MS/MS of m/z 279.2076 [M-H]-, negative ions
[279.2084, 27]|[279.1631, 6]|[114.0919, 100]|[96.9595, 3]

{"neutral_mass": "280.2151", "candidate_formulas": "C16H28N2O2 (-0.7 ppm), C11H29ClN6 (+2.3 ppm), C9H28N8S (-3.2 ppm), C9H25FN8O (+4.8 ppm), C14H27F3N2 (+8.0 ppm); 7 CHNOPSFCl formulas within 10 ppm", "formula": "C16H28N2O2", "groups": "alcohol, urea", "smiles": "CN(CC1(O)CCC1)C(=O)NCC1(C2CCC2)CCC1", "instrument": "Bruker timsTOF Pro 2", "collision_energy": "stepped 20/40 eV", "ccs": "172.5"}
